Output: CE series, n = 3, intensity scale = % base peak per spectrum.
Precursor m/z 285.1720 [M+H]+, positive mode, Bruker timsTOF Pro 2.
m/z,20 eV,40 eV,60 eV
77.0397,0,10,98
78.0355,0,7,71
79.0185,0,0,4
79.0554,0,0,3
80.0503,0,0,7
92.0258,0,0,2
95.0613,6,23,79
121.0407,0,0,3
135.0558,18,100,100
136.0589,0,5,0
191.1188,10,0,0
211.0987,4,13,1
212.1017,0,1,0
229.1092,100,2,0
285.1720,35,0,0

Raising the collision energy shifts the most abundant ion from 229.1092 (C12H13N4O+) to 135.0558 (C7H7N2O+).
1. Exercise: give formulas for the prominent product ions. 229.1092 C12H13N4O+; 211.0987 C12H11N4+; 135.0558 C7H7N2O+; 95.0613 C5H7N2+; 78.0355 C5H4N+
2. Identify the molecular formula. C16H20N4O
3. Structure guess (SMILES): CC(C)(C)n1nc(C(=O)Nc2ccccn2)cc1C1CC1
